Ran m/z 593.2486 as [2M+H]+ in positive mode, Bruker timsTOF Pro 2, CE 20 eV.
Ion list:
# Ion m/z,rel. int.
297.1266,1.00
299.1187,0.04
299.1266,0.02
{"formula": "C14H20N2O3S", "rdbe": "6"}
